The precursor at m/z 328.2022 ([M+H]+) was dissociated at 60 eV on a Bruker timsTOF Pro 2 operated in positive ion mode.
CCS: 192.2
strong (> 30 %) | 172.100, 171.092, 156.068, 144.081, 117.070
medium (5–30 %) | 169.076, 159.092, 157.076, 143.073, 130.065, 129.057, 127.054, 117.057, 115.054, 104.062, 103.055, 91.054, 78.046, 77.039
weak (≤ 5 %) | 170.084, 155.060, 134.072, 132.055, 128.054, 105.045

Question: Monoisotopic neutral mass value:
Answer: 327.1947
Question: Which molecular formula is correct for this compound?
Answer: C19H25N3O2
Question: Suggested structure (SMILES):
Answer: Cc1cc(-n2ccnc2)ccc1CN1CCOC(C2CCCO2)C1
